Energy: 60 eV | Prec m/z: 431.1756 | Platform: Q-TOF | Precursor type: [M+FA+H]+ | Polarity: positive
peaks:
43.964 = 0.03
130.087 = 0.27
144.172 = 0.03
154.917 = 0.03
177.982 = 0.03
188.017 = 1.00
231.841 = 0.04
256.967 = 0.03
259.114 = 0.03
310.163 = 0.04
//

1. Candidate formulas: C20H24N4O2S (+2.2 ppm), C17H23ClF2N6 (-3.2 ppm), C22H22F2N2O2 (-5.4 ppm), C11H25ClF4N6O2 (-9.2 ppm), C17H25ClF4N2O (+9.6 ppm); 99 CHNOPSFCl formulas within 10 ppm
2. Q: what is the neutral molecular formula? C20H24N4O2S
3. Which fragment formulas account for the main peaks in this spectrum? 188.017 C10H6NOS+
4. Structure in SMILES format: CN1CCCC1C(=O)N1CCN(C(=O)c2ncsc2-c2ccccc2)CC1
